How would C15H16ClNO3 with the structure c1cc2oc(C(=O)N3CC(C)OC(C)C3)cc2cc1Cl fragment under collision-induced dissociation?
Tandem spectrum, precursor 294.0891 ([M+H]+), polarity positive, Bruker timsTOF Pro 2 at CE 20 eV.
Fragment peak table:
86.060 = 10 "C4H8NO+"
98.097 = 61 "C6H12N+"
178.990 = 100 "C9H4ClO2+"
193.043 = 2
236.048 = 18 "C12H11ClNO2+"
237.032 = 7 "C12H10ClO3+"
276.079 = 26 "C15H15ClNO2+"
294.090 = 99 "C15H17ClNO3+"
